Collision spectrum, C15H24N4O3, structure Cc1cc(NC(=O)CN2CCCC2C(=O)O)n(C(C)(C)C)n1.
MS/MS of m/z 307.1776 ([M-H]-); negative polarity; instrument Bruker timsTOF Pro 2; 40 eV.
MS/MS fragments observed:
> 30 %: [96.056 [C4H6N3-], 122.036 [C5H4N3O-], 179.094 [C8H11N4O-], 207.125 [C10H15N4O-], 235.156 [C12H19N4O-]]
5–30 %: [126.056 [C6H8NO2-], 263.188 [C14H23N4O-]]
≤ 5 %: [82.029 [C4H4NO-], 152.119 [C8H14N3-], 205.110 [C10H13N4O-], 261.173 [C14H21N4O-]]
CCS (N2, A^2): 178.2
